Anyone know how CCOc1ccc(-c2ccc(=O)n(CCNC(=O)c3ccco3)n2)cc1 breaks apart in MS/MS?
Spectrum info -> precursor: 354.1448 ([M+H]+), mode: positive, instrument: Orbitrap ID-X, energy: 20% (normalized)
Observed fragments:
peakList <- data.frame(peak_mz = c(138.0548, 217.0971, 243.1127, 286.1187, 354.1442),
  intensity = c(100, 12, 24, 7, 33))
